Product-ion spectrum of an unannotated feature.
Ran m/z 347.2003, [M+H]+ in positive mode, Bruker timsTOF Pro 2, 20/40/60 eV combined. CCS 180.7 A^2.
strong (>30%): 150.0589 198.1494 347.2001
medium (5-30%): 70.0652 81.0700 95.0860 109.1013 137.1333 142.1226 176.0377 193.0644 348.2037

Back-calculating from [M+H]+, 347.2003 - 1.0073 yields a neutral mass of 346.1930 Da.
Within 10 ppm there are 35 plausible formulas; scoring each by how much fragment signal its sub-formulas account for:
C14H24F2N6O2 +0.4 ppm, 87%
C16H30N2O4S +1.1 ppm, 96%
C17H23FN6O +3.7 ppm, 96%
C12H23F5N6 +7.5 ppm, 87%
C12H26N8O2S +8.9 ppm, 87%
Fragment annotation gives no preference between C16H30N2O4S and C17H23FN6O; C16H30N2O4S is the formula (+1.1 ppm, RDBE 3).
Identify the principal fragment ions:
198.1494 C11H20NO2+, loss of C5H11NO2S
193.0644 C6H13N2O3S+, loss of C10H18O
150.0589 C5H12NO2S+, loss of C11H19NO2
95.0860 C7H11+, loss of C9H20N2O4S
81.0700 C6H9+, loss of C10H22N2O4S
Substructures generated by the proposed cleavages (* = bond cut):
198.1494 *C(=O)NC1CCOC(C(CC)CC)C1
193.0644 *NC(=O)N1CCS(=O)(=O)CC1C
150.0589 *N1CCS(=O)(=O)CC1C
95.0860 *CC(*)C(CC)CC
We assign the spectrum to 3-methyl-1,1-dioxo-N-[2-(pentan-3-yl)oxan-4-yl]-1lambda6-thiomorpholine-4-carboxamide, formula C16H30N2O4S, SMILES CCC(CC)C1CC(NC(=O)N2CCS(=O)(=O)CC2C)CCO1.
